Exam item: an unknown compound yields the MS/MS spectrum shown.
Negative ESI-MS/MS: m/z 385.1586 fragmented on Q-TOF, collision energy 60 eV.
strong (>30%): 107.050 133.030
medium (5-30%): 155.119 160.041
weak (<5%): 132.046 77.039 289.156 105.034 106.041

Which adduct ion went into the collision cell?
[M+HCOO]-
Anyone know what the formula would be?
C17H22F2N2O3
Predicted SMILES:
O=C(Cc1ccccc1OC(F)F)NCCNC(=O)C1CCCC1
